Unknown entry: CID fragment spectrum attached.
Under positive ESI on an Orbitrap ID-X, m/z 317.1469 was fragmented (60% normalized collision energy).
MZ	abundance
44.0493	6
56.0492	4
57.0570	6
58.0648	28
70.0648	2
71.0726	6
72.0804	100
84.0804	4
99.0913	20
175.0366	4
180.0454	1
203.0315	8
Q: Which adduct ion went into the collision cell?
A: [M+H]+
Q: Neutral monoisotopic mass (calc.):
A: 316.1399
Q: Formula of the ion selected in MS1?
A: C15H20F3N2O2+
Q: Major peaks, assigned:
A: 99.0913 C5H11N2+; 72.0804 C4H10N+; 58.0648 C3H8N+
Q: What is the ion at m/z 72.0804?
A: C4H10N+
Q: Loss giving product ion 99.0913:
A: C10H9F3O2
Q: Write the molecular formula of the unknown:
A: C15H19F3N2O2
Q: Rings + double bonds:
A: 6
Q: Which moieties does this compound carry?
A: carboxylic acid, tertiary amine, benzene ring, piperazine, trifluoromethyl
Q: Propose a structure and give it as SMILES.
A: CCN1CCN(Cc2ccc(C(=O)O)cc2C(F)(F)F)CC1
